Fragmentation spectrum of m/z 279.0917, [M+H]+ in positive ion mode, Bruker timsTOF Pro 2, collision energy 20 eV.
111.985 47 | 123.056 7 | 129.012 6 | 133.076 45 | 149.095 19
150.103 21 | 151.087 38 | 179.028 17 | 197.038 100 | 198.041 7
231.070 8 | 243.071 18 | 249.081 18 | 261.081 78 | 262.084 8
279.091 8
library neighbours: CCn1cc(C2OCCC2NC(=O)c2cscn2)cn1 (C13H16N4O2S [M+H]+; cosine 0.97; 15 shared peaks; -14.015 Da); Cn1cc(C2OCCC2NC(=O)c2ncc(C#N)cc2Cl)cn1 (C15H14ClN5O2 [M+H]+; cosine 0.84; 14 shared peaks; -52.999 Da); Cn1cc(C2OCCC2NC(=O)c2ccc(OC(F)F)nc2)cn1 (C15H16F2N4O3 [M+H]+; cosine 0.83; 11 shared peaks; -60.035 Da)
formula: C12H14N4O2S
neutral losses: H2O (water) to 261.081
smiles: Cn1cc(C2OCCC2NC(=O)c2cscn2)cn1
name: N-[(2R,3S)-2-(1-methyl-1H-pyrazol-4-yl)oxolan-3-yl]-1,3-thiazole-4-carboxamide
